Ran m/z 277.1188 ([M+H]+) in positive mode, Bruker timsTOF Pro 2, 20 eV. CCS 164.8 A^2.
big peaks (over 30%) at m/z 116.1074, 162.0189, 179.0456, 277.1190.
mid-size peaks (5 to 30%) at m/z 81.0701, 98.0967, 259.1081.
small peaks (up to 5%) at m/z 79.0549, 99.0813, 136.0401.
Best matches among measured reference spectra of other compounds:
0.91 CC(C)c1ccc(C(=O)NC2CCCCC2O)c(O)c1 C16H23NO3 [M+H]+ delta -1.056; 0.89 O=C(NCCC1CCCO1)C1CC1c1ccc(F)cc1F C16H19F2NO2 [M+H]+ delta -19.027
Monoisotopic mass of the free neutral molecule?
276.1110
Possible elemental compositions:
C14H16N2O4 (+1.9 ppm), C12H21O5P (-4.1 ppm), C14H16F4O (-8.0 ppm); 24 CHNOPSFCl formulas within 10 ppm
What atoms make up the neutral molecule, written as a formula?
C14H16N2O4
Give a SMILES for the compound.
CC1(C)OCCC1NC(=O)c1ccc2oc(=O)[nH]c2c1
